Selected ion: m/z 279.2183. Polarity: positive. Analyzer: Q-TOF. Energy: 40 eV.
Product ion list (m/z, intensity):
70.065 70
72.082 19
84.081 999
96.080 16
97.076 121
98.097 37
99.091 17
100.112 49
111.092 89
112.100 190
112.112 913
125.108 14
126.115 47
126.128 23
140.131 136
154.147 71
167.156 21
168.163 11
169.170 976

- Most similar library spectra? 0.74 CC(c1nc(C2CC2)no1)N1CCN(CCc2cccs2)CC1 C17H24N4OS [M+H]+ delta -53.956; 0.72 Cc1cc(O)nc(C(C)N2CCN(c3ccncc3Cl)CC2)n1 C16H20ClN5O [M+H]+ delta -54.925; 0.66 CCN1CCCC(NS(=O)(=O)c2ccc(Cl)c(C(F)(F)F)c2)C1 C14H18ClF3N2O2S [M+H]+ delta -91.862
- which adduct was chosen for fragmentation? [M+H]+
- What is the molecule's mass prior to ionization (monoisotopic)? 278.2107
- Molecular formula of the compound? C15H26N4O
- Functional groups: tertiary amine, piperazine
- Identify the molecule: 1-[1-(3-cyclopropyl-1,2,4-oxadiazol-5-yl)ethyl]-4-(2-methylpropyl)piperazine
- Which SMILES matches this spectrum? CC(C)CN1CCN(C(C)c2nc(C3CC3)no2)CC1
